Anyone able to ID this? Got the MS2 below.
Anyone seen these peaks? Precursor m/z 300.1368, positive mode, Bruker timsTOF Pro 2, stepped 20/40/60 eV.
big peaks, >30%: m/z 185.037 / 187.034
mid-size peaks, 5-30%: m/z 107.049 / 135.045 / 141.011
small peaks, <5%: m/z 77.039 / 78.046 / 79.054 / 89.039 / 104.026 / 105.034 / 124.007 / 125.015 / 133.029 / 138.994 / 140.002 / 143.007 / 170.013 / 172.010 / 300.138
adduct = [M+H]+
neutral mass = 299.1288
precursor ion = C15H23ClNO3+
fragments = 185.037 C9H10ClO2+; 141.011 C7H6ClO+; 107.049 C7H7O+
diagnostic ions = 125.015 = chlorobenzyl, 107.049 = hydroxybenzyl, 77.039 = phenyl
formula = C15H22ClNO3
rdbe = 5
smiles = COc1ccc(CNC2CCC(O)CC2)c(Cl)c1OC
name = 4-{[(2-chloro-3,4-dimethoxyphenyl)methyl]amino}cyclohexan-1-ol
